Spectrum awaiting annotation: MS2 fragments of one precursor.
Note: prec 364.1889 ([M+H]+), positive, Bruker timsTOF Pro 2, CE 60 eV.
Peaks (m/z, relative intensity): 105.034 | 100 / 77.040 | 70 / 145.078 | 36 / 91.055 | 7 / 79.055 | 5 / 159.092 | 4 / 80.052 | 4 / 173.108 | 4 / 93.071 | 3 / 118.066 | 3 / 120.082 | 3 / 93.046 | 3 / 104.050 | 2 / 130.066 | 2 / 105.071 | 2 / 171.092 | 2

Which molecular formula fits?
C19H21N7O
Molecular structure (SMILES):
O=C(NCC12CCCC1CN(c1ccc3nnnn3n1)C2)c1ccccc1
